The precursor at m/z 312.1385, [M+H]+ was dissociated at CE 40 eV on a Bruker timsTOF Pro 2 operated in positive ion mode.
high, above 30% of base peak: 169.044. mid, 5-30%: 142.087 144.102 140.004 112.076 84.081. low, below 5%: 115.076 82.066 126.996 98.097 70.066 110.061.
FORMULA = C14H21N3O3S
FRAGMENTS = 169.044 C7H9N2OS+, 144.102 C7H14NO2+, 142.087 C7H12NO2+, 140.004 C5H4N2OS+, 112.076 C6H10NO+
SMILES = CCCc1csc(NC(=O)N2CCCC(C(=O)OC)C2)n1
